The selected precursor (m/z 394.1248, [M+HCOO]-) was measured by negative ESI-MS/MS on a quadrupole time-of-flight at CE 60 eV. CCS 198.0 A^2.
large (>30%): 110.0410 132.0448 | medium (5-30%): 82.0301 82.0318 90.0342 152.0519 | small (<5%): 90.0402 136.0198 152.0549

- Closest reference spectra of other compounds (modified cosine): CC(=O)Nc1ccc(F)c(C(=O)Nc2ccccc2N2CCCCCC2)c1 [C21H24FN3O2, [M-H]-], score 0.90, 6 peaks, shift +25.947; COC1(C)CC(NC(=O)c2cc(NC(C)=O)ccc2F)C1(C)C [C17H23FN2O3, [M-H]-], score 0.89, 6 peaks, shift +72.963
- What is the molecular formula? C17H20FN3O2S
- 2D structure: CC(=O)Nc1ccc(F)c(C(=O)NC(C)c2csc(C(C)C)n2)c1
